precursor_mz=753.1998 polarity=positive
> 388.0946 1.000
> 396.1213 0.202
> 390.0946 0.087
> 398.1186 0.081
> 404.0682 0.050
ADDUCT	[2M+Na]+
FORMULA	C16H19N3O5S
INSTRUMENT	Bruker timsTOF Pro 2
COLLISION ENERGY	20 eV
CCS	259.3
